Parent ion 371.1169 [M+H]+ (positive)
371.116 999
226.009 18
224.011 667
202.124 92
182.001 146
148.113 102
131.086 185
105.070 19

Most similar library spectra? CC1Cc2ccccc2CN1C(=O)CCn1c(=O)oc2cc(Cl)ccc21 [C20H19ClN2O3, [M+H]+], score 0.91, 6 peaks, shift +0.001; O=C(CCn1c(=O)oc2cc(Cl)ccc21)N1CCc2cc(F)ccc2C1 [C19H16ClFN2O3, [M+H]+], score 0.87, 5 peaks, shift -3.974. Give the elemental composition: C20H19ClN2O3. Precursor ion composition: C20H20ClN2O3+. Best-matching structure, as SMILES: O=C(CCn1c(=O)oc2cc(Cl)ccc21)N1CCCc2ccccc2C1. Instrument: Bruker timsTOF Pro 2. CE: 20 eV. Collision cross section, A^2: 187.1.
